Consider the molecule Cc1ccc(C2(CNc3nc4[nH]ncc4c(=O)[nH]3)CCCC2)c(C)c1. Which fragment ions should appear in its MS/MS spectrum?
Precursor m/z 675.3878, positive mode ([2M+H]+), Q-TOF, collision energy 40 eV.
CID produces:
BEGIN PEAKS
338.1978	1.000 C19H24N5O+
152.0582	0.099 C5H6N5O+
END PEAKS
CCS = 260.0
